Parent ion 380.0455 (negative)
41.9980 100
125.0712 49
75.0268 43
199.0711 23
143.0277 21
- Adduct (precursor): [M+Cl]-
- Predicted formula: C14H14F3N3O2S
- Groups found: amide; thioether; benzene ring; trifluoromethyl
- Annotation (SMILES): S(CCC)c1nnc(CNC(=O)c2cccc(C(F)(F)F)c2)o1
- Instrument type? Orbitrap ID-X
- Which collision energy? 60% (normalized)
